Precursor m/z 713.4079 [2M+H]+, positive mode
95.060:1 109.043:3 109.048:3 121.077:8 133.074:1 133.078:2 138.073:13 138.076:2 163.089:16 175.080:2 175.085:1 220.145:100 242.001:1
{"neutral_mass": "356.2012", "formula": "C20H25FN4O", "precursor_ion": "C40H51F2N8O2+", "rdbe": "10", "groups": "lactam, secondary amine, benzene ring, pyrazole, aryl fluoride", "smiles": "C1(N2C(=O)CCC(CNCc3ccccc3F)C2c2cnn(C)c2)CC1", "instrument": "Bruker timsTOF Pro 2", "collision_energy": "60 eV", "ccs": "266.7"}
